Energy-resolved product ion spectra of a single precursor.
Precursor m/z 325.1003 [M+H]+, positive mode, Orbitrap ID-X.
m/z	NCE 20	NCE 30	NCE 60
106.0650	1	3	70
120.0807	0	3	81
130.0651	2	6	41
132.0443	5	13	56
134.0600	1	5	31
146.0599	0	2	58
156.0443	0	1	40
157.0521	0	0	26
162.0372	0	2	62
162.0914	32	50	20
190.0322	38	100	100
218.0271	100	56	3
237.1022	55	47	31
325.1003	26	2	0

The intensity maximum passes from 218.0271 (C11H8NO2S+) at low energy to 190.0322 (C10H8NOS+) at high energy.
1. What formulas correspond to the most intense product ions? 237.1022 C15H13N2O+; 218.0271 C11H8NO2S+; 190.0322 C10H8NOS+; 162.0914 C10H12NO+; 162.0372 C9H8NS+; 157.0521 C10H7NO+; 156.0443 C10H6NO+; 146.0599 C9H8NO+
2. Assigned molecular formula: C18H16N2O2S
3. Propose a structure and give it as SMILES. Cc1ccc(N2C(=O)CCSC23C(=O)Nc2ccccc23)cc1
4. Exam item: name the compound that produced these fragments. 2,4'-dioxo-3'-(4-methylphenyl)-spiro[indoline-3,2'-[1,3]-thiazinane]
